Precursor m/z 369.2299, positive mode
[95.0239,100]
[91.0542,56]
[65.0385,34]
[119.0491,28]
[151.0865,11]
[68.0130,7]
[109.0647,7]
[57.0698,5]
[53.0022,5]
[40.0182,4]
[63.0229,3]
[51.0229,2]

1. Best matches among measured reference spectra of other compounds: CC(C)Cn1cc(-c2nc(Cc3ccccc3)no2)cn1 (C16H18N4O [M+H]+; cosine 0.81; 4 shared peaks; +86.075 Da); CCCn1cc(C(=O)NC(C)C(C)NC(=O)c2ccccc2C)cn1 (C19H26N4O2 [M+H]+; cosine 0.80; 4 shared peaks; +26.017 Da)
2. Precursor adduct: [M+H]+
3. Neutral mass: 368.2212
4. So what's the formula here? C21H28N4O2
5. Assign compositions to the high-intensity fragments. 151.0865 C8H11N2O+; 119.0491 C8H7O+; 95.0239 C4H3N2O+; 91.0542 C7H7+; 68.0130 C3H2NO+; 65.0385 C5H5+; 57.0698 C4H9+; 53.0022 C3HO+
6. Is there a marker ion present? 57.0698 = butyl cation
7. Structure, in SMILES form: Cc1ccccc1C(=O)NC1CCN(C(=O)c2cnn(C(C)(C)C)c2)CC1
8. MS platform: Orbitrap ID-X, MSn scans merged into one pseudo-MS2
9. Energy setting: merged NCE 20/30/40/60
